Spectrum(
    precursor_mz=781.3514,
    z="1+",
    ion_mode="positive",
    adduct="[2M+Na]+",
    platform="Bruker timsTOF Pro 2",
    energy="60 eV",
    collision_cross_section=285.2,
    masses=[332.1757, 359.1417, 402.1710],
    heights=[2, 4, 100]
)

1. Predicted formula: C21H22FN5O
2. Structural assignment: Cc1ccc(-n2nnc(C(=O)N3CCCN(C)c4ccc(F)cc43)c2C)cc1
